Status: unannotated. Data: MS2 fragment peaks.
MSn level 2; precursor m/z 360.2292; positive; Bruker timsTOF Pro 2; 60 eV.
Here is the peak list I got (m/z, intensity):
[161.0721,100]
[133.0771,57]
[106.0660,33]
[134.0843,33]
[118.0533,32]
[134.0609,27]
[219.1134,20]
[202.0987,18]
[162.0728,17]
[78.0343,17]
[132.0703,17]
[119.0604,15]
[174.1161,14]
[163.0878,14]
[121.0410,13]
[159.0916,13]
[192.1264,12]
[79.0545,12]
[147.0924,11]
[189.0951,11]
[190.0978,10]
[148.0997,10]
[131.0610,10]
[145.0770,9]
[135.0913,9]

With [M+H]+ as the ion type, we get M = 360.2292 - 1.0073 = 359.2219.
Candidate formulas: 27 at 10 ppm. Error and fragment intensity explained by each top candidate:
C20H29N3O3 +2.9 ppm, 90%
C14H30N7O2P +5.7 ppm, 65%
C13H26FN9O2 +7.2 ppm, 67%
C17H31ClFN5 -9.1 ppm, 67%
Assigned: C20H29N3O3; ppm error +2.9; rings + double bonds 8.
Going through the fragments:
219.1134 C12H15N2O2+, loss of C8H15NO
161.0721 C9H9N2O+, loss of C11H21NO2
134.0843 C8H10N2+, loss of C12H20NO3
134.0609 C8H8NO+, loss of C12H22N2O2
133.0771 C8H9N2+, loss of C12H21NO3
118.0533 C7H6N2+, loss of C13H24NO3
106.0660 C7H8N+, loss of C13H22N2O3
Substructure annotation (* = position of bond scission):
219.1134 *C(=O)c1ccc(N2CC(C)OC(C)C2)nc1
161.0721 *c1ccc(C(=O)N(*)C2CC2)cn1
Best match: CC1CN(c2ccc(C(=O)N(CC3CCOC3)C3CC3)cn2)CC(C)O1 [C20H29N3O3]
